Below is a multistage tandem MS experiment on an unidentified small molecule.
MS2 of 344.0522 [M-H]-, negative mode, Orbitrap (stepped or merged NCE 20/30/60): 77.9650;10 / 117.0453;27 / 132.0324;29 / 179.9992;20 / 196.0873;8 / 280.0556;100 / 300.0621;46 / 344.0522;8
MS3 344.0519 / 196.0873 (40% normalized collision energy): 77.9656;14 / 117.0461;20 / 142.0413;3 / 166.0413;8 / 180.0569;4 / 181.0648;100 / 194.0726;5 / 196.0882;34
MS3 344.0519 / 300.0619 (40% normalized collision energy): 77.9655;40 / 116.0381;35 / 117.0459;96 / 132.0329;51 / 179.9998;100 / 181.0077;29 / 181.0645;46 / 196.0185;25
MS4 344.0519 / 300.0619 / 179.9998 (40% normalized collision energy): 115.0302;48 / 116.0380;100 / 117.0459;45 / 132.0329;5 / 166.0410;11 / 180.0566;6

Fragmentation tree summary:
C13H12F2N3O4S-, minus CO2 gives C12H12F2N3O2S-, minus C5H8F2N gives C7H4N2O2S-
1. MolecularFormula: C13H13F2N3O4S
2. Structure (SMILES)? O=C(O)C1CN(S(=O)(=O)c2c[nH]c3ncccc23)CCC1(F)F
